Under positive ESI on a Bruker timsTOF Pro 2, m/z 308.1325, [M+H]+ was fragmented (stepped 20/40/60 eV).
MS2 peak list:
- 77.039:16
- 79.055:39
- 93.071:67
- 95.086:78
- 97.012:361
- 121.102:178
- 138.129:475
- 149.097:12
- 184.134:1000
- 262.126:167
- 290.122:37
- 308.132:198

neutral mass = 307.1242
precursor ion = C16H22NO3S+
neutral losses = CH2O2 (formic acid (or H2O + CO)) to 262.126
formula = C16H21NO3S
rdbe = 7
groups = carboxylic acid, amide, piperidine, thiophene
smiles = O=C(O)C1CCC2CCCCC2N1C(=O)Cc1ccsc1
name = 1-[2-(thiophen-3-yl)acetyl]-decahydroquinoline-2-carboxylic acid
